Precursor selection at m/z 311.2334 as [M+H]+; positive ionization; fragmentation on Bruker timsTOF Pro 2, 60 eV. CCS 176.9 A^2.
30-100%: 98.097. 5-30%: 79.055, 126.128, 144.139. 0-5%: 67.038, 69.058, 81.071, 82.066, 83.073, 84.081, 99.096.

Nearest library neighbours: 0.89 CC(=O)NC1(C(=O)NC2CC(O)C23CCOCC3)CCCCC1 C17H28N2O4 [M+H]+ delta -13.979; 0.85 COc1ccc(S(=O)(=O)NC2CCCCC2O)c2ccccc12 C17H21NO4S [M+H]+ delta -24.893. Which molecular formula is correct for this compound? C17H30N2O3. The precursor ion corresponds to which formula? C17H31N2O3+. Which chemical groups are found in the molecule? amide, alcohol, pyrrolidine. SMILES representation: CCCC1(CO)CCN(C(=O)C2(NC(C)=O)CCCCC2)C1.
